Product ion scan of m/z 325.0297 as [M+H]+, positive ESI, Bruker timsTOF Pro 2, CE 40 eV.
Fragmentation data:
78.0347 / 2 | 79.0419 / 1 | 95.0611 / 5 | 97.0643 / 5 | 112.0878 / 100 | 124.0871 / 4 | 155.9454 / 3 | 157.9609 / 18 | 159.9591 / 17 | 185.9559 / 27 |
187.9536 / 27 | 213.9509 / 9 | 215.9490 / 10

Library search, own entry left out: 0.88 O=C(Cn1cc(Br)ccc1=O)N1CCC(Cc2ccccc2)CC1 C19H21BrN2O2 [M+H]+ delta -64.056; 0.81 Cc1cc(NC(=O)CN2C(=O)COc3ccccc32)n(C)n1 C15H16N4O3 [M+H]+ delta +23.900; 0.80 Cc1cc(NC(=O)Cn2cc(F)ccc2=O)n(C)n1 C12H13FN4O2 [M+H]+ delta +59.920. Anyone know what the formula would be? C12H13BrN4O2. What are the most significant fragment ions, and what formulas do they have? 213.9509 C7H5BrNO2+, 185.9559 C6H5BrNO+, 157.9609 C5H5BrN+, 112.0878 C5H10N3+, 95.0611 C5H7N2+. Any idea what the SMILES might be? Cc1cc(NC(=O)Cn2cc(Br)ccc2=O)n(C)n1.
